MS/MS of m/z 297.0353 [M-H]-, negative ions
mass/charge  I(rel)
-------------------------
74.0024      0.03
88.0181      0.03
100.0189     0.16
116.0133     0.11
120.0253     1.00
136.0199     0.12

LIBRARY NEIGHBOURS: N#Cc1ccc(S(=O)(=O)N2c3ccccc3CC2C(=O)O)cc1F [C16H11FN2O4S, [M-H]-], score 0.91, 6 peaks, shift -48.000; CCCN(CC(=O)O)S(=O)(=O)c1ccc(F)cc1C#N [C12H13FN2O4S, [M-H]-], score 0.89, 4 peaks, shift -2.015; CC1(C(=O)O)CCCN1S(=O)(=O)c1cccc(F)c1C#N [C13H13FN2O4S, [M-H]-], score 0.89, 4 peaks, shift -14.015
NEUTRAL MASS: 298.0424
FORMULA: C12H11FN2O4S
FRAGMENTS: 120.0253 C7H3FN-; 100.0189 C7H2N-
NAME: 2-[N-(prop-2-en-1-yl)-2-cyano-3-fluorobenzenesulfonamido]acetic acid
SMILES: C=CCN(CC(=O)O)S(=O)(=O)c1cccc(F)c1C#N
INSTRUMENT: Bruker timsTOF Pro 2
COLLISION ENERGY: 60 eV
CCS: 170.7
